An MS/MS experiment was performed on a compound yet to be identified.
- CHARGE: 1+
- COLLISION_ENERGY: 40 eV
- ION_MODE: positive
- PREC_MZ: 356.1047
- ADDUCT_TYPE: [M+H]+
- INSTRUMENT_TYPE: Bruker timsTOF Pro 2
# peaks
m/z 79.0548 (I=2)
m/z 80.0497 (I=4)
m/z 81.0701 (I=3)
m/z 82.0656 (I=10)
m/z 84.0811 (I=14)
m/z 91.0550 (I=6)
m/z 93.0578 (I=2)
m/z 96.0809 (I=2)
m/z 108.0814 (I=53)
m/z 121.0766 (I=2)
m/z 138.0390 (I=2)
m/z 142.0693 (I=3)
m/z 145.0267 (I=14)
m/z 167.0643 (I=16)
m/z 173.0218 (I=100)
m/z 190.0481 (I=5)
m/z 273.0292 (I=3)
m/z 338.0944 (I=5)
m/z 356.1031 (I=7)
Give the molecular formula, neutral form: C16H16F3N3OS. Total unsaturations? 9. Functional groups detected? amide; secondary amine; benzene ring; piperidine; thiazole; trifluoromethyl. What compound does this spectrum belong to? N-[5-(piperidin-4-yl)-1,3-thiazol-2-yl]-4-(trifluoromethyl)benzamide. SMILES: O=C(Nc1ncc(C2CCNCC2)s1)c1ccc(C(F)(F)F)cc1.
